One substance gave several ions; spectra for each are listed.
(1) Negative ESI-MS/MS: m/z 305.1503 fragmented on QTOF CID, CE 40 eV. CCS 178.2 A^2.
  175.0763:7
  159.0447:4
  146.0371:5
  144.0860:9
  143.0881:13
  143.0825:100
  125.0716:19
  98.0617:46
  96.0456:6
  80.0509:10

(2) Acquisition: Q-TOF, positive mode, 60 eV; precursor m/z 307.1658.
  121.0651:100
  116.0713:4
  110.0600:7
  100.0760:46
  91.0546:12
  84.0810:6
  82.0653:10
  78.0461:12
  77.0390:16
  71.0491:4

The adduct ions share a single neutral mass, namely 306.1576 from 305.1503 as [M-H]-; 306.1585 from 307.1658 as [M+H]+.
1. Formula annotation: C16H22N2O4
2. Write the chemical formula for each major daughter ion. from the [M+H]+ precursor, 121.0651 C8H9O+; 100.0760 C5H10NO+; 91.0546 C7H7+; 78.0461 C6H6+; 77.0390 C6H5+
3. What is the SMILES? c1(CCC(=O)N2CCCC(O)(C(N)=O)C2)ccc(OC)cc1
4. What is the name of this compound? 3-hydroxy-1-[3-(4-methoxyphenyl)propanoyl]piperidine-3-carboxamide
